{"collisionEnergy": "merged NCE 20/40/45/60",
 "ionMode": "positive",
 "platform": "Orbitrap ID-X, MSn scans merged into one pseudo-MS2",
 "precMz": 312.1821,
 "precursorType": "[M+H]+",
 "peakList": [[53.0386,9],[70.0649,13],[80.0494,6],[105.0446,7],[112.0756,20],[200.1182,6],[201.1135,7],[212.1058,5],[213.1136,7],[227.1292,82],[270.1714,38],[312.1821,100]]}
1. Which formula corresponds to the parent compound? C17H21N5O
2. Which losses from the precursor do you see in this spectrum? C2H2O (ketene) to 270.1714
3. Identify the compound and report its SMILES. CCc1cc(N2CCN(C(C)=O)CC2)nc(-c2ccncc2)n1
4. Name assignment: 1-{4-[6-ethyl-2-(pyridin-4-yl)pyrimidin-4-yl]piperazin-1-yl}ethan-1-one
